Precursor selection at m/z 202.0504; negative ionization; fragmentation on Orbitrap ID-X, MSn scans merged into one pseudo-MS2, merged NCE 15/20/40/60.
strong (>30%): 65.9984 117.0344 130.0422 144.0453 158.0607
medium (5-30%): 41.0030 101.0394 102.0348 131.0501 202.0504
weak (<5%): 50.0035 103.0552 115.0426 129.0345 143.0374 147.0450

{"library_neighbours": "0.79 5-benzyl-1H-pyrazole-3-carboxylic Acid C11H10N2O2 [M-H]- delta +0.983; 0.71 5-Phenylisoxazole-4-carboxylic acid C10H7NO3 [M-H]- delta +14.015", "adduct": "[M-H]-", "formula": "C11H9NO3", "fragments": "158.0607 C10H8NO-, 144.0453 C9H6NO-, 115.0426 C8H5N-, 65.9984 C3NO-", "smiles": "Cc1noc(-c2ccccc2)c1C(=O)O", "name": "3-methyl-5-phenylisoxazole-4-carboxylic acid"}
